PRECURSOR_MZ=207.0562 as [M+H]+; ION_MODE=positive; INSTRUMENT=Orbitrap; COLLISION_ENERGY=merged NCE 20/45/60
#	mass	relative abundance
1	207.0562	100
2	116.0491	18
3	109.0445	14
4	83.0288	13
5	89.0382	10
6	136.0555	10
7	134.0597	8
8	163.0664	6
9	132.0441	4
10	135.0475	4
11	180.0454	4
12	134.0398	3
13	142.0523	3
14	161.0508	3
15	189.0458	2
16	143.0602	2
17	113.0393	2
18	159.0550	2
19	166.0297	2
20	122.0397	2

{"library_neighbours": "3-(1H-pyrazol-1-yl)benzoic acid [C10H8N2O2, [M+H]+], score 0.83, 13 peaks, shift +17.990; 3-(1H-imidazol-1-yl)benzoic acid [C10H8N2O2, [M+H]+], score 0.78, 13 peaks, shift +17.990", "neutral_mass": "206.0492", "formula": "C10H7FN2O2", "precursor_ion": "C10H8FN2O2+", "neutral_losses": "CO2 (carbon dioxide) to 163.0664", "smiles": "O=C(O)c1ccc(-n2cccn2)c(F)c1"}
